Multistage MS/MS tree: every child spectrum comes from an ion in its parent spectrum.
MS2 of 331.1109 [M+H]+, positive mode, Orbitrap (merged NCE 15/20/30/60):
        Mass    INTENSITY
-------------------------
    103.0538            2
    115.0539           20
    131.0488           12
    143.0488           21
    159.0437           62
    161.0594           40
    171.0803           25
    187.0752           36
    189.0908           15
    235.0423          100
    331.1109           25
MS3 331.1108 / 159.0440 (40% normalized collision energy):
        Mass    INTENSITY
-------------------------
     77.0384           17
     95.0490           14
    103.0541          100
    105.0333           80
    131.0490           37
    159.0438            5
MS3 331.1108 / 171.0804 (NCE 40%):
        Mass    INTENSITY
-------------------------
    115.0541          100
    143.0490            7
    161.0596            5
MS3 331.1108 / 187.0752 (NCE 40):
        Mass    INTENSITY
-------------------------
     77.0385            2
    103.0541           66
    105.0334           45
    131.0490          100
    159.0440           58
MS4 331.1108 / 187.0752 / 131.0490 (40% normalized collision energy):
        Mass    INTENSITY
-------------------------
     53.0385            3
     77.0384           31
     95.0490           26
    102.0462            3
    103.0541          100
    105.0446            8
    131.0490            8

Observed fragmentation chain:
C17H19N2O3S+, minus C5H8N2O2S gives C12H11O+
formula	C17H18N2O3S
smiles	c1(S(=O)(=O)n2ccnc2CC)ccc(OCC)c2ccccc12
